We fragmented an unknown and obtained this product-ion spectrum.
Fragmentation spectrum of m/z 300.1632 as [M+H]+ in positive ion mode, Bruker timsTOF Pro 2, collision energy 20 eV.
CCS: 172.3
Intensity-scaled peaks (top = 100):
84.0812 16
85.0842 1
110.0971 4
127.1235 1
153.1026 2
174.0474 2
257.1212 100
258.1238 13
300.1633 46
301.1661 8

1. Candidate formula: C13H19F2N5O
2. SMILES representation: CN1CC=C(CNC(=O)Nc2cnn(CC(F)F)c2)CC1
